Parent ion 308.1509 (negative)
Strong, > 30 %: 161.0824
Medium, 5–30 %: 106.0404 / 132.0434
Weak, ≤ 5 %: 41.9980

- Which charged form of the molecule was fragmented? [M-H]-
- Possible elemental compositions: C9H23N7O3S (-0.4 ppm), C17H19N5O (-2.5 ppm), C9H21ClFN9 (-3.5 ppm), C11H24ClN5O3 (+4.6 ppm); 11 CHNOPSFCl formulas within 5 ppm
- What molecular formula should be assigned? C17H19N5O
- Main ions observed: 161.0824 C8H9N4-; 132.0434 C6H4N4-; 41.9980 CNO-
- How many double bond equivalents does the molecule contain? 11
- Structure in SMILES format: CCc1nc2c(NC(=O)NCCc3ccccc3)cccn2n1
- What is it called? 3-{2-ETHYL-[1,2,4]TRIAZOLO[1,5-A]PYRIDIN-8-YL}-1-(2-PHENYLETHYL)UREA
- Instrument: Orbitrap ID-X
- CE: 60% (normalized)
